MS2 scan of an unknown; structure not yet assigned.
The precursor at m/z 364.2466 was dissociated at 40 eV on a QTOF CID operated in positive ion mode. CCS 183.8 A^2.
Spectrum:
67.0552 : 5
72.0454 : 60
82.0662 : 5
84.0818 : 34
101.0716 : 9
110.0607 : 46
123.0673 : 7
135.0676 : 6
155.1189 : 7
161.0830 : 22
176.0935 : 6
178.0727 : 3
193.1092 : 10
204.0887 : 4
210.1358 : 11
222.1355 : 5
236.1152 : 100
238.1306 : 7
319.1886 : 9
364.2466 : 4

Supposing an [M+H]+ ion, M works out to 364.2466 - 1.0073 = 363.2393 Da.
Of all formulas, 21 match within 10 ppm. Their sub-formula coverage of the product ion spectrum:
C14H30FN7O3 -0.3 ppm, 97%
C15H34N5O3P -1.7 ppm, 85%
C16H34ClN5O2 -2.1 ppm, 66%
C17H29N7O2 +2.9 ppm, 100%
C17H37N3OS2 +4.2 ppm, 75%
Rather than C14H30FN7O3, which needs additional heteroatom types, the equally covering C17H29N7O2 is selected (+2.9 ppm, RDBE 7).
Working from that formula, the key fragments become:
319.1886 C15H23N6O2+, loss of dimethylamine or ethylamine (C2H7N)
210.1358 C9H16N5O+, loss of C8H14N2O
193.1092 C9H13N4O+, loss of C8H17N3O
161.0830 C8H9N4+, loss of C9H21N3O2
123.0673 C5H7N4+, loss of C12H23N3O2
110.0607 C6H8NO+, loss of C11H22N6O
101.0716 C4H9N2O+, loss of C13H21N5O
84.0818 C5H10N+, loss of C12H20N6O2; tetrahydropyridinium (piperidine type)
72.0454 C3H6NO+, loss of C14H24N6O
Output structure COC1CN(c2ccnc(N)n2)CC1NC1CCN(C(=O)N(C)C)CC1, formula C17H29N7O2.
